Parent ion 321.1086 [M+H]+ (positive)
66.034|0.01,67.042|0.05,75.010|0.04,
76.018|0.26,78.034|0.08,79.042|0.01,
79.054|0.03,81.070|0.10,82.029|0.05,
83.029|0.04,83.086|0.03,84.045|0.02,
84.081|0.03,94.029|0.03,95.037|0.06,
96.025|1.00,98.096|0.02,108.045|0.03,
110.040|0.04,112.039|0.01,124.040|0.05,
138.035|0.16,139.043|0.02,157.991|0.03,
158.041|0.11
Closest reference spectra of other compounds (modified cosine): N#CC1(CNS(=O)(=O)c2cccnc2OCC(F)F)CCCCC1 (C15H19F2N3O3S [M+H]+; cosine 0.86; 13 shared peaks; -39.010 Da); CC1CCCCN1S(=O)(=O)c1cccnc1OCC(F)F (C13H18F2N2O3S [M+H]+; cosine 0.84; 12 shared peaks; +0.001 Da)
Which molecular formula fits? C13H18F2N2O3S
MS2 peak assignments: 158.041 C7H6F2NO+, 138.035 C7H5FNO+, 110.040 C6H5FN+, 95.037 C5H5NO+, 81.070 C6H9+, 78.034 C5H4N+, 76.018 C5H2N+, 67.042 C4H5N+
Structure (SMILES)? CC1(C)CCCN1S(=O)(=O)c1cccnc1OCC(F)F
Instrument: Bruker timsTOF Pro 2
Collision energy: 60 eV
Collision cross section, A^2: 157.4
